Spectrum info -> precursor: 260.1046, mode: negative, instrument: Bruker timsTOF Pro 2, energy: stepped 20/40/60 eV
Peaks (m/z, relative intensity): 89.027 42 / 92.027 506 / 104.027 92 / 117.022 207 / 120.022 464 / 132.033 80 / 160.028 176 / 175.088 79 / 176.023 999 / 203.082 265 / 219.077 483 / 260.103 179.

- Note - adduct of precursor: [M-H]-
- Possible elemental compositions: C8H18F3N3OS (-1.5 ppm), C13H15N3O3 (+2.0 ppm), C12H20ClNO3 (-5.0 ppm), C8H15F4N3O2 (+7.0 ppm); 15 CHNOPSFCl formulas within 10 ppm
- Candidate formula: C13H15N3O3
- What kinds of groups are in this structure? amide; benzene ring
- Which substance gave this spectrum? N-(4-methyl-1,2,5-oxadiazol-3-yl)-4-propoxybenzamide
- SMILES: CCCOc1ccc(C(=O)Nc2nonc2C)cc1
